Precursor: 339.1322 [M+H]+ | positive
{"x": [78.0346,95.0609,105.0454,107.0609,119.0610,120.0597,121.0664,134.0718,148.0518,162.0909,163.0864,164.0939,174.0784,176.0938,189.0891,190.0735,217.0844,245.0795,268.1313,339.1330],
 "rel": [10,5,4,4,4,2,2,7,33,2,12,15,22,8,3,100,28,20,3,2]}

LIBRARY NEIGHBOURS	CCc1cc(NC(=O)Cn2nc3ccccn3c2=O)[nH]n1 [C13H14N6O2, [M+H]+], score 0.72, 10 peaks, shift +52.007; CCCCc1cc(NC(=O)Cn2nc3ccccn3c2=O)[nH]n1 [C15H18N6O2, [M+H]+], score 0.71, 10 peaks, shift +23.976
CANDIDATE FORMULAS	C15H14N8O2 (+2.8 ppm), C11H22N4O6S (-3.2 ppm), C12H20F2N4O3S (+7.4 ppm); 72 CHNOPSFCl formulas within 10 ppm
FORMULA	C15H14N8O2
SMILES	O=C(Cn1nc2ccccn2c1=O)Nc1cc(-c2nccn2C)n[nH]1
INSTRUMENT	Bruker timsTOF Pro 2
COLLISION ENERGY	40 eV
CCS	183.6
